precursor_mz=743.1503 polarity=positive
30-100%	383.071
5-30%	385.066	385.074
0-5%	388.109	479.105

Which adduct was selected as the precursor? [2M+Na]+
Predicted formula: C17H17ClN4OS
Instrument: Bruker timsTOF Pro 2
Collision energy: 20/40/60 eV combined
